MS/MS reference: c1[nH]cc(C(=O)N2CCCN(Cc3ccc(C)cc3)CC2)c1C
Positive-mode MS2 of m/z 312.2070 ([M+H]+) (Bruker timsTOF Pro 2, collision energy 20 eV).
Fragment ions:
**Strong** 205.171 [C13H21N2+], 312.208 [C19H26N3O+]
**Medium** 108.045 [C6H6NO+], 212.108 [C14H14NO+]
**Weak** 105.071 [C8H9+]
CCS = 175.2
